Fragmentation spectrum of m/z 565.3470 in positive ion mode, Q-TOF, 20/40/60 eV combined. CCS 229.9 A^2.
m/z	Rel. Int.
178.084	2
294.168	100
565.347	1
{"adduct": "[2M+Na]+", "formula": "C14H25NO4", "fragments": "294.168 C14H25NNaO4+", "smiles": "COC1CC(CO)N(C(=O)CC2(O)CCCCC2)C1"}
